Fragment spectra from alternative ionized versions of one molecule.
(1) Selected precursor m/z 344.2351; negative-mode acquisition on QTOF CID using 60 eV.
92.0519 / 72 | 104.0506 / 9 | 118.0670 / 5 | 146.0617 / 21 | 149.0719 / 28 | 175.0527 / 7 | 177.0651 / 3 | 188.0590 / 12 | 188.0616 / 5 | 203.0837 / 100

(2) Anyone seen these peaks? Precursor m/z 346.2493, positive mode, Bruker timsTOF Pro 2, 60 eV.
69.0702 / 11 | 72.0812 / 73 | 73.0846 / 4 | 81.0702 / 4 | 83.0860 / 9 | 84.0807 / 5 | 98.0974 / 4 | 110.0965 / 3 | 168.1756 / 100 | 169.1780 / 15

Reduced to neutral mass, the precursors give 345.2424 from 344.2351 as [M-H]-; 345.2420 from 346.2493 as [M+H]+.
Formula	C20H31N3O2
Fragments	from the [M-H]- precursor, 203.0837 C11H11N2O2-; 188.0590 C10H8N2O2-; 149.0719 C8H9N2O-; 146.0617 C9H8NO-; 92.0519 C6H6N-
Smiles	CNC(=O)c1cccc(NC(=O)C(C)N2CCCC(C(C)C)CC2)c1
